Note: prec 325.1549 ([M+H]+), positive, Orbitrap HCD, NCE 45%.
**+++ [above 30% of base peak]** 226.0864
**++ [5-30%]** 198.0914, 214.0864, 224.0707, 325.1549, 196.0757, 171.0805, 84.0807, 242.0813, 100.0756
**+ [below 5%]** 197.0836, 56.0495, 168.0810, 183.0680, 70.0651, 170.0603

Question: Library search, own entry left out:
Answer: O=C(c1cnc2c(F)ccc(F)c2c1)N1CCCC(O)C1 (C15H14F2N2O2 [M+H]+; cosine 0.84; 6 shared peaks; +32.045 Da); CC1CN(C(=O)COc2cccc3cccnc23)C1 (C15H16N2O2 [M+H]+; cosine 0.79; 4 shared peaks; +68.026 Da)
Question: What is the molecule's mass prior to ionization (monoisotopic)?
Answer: 324.1474
Question: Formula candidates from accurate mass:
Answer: C19H20N2O3 (+0.7 ppm), C11H21F5N2O3 (+1.2 ppm), C14H23F3N2OS (-2.1 ppm), C15H24F3O2P (+3.2 ppm), C16H27ClF2S (-4.3 ppm); 23 CHNOPSFCl formulas within 5 ppm
Question: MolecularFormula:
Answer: C19H20N2O3
Question: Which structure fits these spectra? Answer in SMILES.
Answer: O=C(c1cncc(-c2ccc3c(c2)CCO3)c1)N1CCCC1CO
